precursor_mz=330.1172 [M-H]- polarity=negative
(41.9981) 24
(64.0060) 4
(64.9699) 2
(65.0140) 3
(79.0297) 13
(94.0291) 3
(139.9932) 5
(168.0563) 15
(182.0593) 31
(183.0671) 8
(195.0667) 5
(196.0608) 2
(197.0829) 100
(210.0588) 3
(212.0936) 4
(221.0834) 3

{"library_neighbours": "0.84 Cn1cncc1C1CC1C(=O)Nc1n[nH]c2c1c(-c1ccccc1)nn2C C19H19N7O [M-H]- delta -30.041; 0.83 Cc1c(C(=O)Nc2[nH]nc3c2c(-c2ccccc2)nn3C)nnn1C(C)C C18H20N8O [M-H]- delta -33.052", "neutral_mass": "331.1245", "candidate_formulas": "C16H15F2N5O (0.0 ppm), C11H21N7OS2 (-1.3 ppm), C13H24F3NOS2 (-2.0 ppm), C9H22ClN5O6 (-4.2 ppm), C8H22FN7O2S2 (-4.7 ppm); 28 CHNOPSFCl formulas within 5 ppm", "formula": "C16H15F2N5O", "fragments": "197.0829 C11H9N4-; 182.0593 C10H6N4-; 41.9981 CNO-", "smiles": "Cn1nc(-c2ccccc2)c2c(NC(=O)C3CC3C(F)F)[nH]nc21", "instrument": "Orbitrap ID-X", "collision_energy": "NCE 45"}
